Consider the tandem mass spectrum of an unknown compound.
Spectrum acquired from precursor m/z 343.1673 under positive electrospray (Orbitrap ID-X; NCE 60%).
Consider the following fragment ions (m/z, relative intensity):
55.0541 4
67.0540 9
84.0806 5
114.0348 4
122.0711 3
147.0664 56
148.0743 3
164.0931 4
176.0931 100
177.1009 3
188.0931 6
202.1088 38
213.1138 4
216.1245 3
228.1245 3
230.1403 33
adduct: [M+H]+
formula: C17H19FN6O
smiles: Cc1nc(N2CCC(COc3ccc(F)cn3)C2)c2cnn(C)c2n1
